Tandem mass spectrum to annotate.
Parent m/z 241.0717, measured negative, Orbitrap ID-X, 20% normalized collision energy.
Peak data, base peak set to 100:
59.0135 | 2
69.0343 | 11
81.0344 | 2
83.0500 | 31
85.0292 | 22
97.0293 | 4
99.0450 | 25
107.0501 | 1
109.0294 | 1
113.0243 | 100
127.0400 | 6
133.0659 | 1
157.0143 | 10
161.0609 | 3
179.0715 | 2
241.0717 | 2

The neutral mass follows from [M-H]- as 241.0717 + 1.0073 = 242.0790 Da.
Candidates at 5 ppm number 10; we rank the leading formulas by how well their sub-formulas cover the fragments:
C11H14O6 -0.3 ppm, 100%
C9H16F2O3S +0.6 ppm, 97%
C6H15ClN4O4 +3.3 ppm, 41%
C8H15FO7 -5.0 ppm, 41%
The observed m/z 161.0609 matches C10H9O2-, which is contained in C11H14O6 and absent from C9H16F2O3S.
Fragments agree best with C11H14O6, which has 5 rings plus double bonds and a -0.3 ppm error.
Fragment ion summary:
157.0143 C6H5O5-, loss of C5H8O
127.0400 C6H7O3-, loss of C5H6O3
113.0243 C5H5O3-, loss of C6H8O3
99.0450 C5H7O2-, loss of C6H6O4
97.0293 C5H5O2-, loss of C6H8O4
85.0292 C4H5O2-, loss of C7H8O4
83.0500 C5H7O-, loss of C6H6O5
69.0343 C4H5O-, loss of C7H8O5
For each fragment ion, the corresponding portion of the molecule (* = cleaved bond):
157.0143 *OC1=C(C(*)O)C(=O)OC1(C)O
127.0400 *OC(C=CC)C(O)C(*)O
113.0243 *C1=C(*)C(C)(O)OC1=O
99.0450 *OC(C=CC)C(*)O
Answer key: Massarilactone D (C11H14O6); SMILES CC=CC1OC2=C(C(=O)OC2(C)O)C(O)C1O
Chemical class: Organoheterocyclic compounds > Dihydrofurans > Furanones
